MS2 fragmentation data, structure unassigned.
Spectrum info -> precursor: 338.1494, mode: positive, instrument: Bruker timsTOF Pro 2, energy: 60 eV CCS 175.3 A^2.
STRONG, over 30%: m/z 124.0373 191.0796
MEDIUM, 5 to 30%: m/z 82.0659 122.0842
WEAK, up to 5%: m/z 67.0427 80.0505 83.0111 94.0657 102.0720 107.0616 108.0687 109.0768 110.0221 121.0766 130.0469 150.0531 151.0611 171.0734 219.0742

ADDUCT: [M+H]+
FORMULA: C14H19F4N3O2
SMILES: Cc1nn(CC(F)(F)F)c(C)c1CC(=O)N1CC(F)CC1CO
